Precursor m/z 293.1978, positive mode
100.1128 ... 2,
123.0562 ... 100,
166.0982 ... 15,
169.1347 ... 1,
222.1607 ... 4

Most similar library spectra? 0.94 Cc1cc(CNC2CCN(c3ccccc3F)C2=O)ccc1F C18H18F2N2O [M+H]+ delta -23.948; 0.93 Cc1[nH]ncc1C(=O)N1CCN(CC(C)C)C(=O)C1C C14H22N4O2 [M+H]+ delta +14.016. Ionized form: [M+H]+. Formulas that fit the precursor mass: C15H24N4O2 (+2.0 ppm), C15H32OS2 (+3.6 ppm), C14H28O6 (+6.6 ppm), C12H28N4O2S (-9.5 ppm); 10 CHNOPSFCl formulas within 10 ppm. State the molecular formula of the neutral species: C15H24N4O2. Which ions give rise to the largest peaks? 222.1607 C12H20N3O+, 166.0982 C8H12N3O+, 123.0562 C6H7N2O+. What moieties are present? amide; lactam; piperazine; pyrazole. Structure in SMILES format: C(C)(C)CN1CCN(C(=O)c2cn(C)nc2C)C(C)C1=O. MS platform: Bruker timsTOF Pro 2. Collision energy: 40 eV. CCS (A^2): 172.8.
